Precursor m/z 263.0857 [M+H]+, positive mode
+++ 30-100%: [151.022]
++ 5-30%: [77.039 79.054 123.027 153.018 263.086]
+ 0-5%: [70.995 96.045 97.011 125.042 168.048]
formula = C13H14N2O2S
groups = thiophene
smiles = c1c(-c2nc(C3CCOC3)no2)sc2c1CCC2
instrument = Bruker timsTOF Pro 2
collision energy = stepped 20/40/60 eV
ccs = 158.4
